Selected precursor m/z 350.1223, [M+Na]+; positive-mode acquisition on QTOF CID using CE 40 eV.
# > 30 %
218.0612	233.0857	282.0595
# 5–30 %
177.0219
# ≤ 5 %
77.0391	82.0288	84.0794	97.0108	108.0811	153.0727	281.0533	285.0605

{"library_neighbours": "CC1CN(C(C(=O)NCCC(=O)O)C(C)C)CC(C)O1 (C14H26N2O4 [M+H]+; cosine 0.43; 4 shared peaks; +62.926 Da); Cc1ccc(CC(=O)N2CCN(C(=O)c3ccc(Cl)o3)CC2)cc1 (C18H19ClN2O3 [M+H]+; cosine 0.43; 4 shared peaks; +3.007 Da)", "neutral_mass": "327.1327", "candidate_formulas": "C12H22FNO8 (+0.4 ppm), C16H25NO2S2 (+1.2 ppm), C11H26ClN5S2 (+3.9 ppm), C15H22ClN3O3 (-5.8 ppm); 40 CHNOPSFCl formulas within 10 ppm", "formula": "C16H25NO2S2", "smiles": "CC(C)(C)C(NC(=O)CS(=O)C1CCCC1)c1cccs1"}
